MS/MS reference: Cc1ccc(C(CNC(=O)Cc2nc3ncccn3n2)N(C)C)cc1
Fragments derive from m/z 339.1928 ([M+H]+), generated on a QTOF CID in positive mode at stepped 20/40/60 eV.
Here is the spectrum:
**+++ (over 30%)** 133.0513 / 134.0969 / 161.0464 / 294.1358
**++ (5 to 30%)** 79.0294 / 106.0402 / 117.0702 / 276.1251
